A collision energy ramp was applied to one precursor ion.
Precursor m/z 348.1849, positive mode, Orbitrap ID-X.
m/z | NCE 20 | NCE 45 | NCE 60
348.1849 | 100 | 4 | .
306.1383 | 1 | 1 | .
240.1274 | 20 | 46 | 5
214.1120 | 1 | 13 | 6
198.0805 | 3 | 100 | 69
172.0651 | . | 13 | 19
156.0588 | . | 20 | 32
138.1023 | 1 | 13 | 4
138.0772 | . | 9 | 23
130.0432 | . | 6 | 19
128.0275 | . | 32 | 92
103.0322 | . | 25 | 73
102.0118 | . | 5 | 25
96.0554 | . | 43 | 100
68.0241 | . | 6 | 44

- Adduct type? [M+H]+
- Product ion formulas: 240.1274 C10H18N5S+, 214.1120 C8H16N5S+, 198.0805 C7H12N5S+, 172.0651 C5H10N5S+, 138.0772 C5H8N5+
- Which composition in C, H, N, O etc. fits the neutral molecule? C17H25N5OS
- Enter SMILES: CCNc1nc(NC(C)C)nc(SCCOc2ccc(C)cc2)n1
- Which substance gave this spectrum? 4-N-ethyl-6-[2-(4-methylphenoxy)ethylsulfanyl]-2-N-propan-2-yl-1,3,5-triazine-2,4-diamine
